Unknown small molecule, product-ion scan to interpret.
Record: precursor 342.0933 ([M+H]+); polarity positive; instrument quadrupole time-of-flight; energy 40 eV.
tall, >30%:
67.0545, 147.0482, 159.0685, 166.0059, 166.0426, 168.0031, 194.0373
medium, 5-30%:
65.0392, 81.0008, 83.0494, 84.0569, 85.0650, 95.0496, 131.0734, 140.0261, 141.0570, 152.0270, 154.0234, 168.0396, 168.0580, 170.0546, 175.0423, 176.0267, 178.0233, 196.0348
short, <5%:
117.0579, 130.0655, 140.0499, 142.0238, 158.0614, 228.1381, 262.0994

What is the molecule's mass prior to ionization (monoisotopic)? 341.0852. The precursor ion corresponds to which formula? C16H21ClNO3S+. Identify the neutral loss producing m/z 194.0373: C6H12O2S. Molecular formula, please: C16H20ClNO3S. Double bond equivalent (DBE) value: 7. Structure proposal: CS(=O)(=O)CC1(CC(=O)N2CCCc3cccc(Cl)c32)CC1.
